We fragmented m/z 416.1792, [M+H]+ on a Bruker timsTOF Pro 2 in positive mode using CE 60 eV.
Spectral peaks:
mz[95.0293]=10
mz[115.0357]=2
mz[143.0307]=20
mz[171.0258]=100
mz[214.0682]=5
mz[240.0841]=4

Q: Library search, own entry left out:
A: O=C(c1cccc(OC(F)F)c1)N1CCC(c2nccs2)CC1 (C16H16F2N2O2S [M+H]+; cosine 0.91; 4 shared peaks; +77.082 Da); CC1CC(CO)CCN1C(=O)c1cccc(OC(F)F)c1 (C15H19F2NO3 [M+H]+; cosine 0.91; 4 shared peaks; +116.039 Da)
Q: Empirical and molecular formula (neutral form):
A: C22H23F2N3O3
Q: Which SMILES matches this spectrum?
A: C1CN(C(=O)CN2CCN(C(=O)c3cccc(OC(F)F)c3)CC2)c2ccccc21
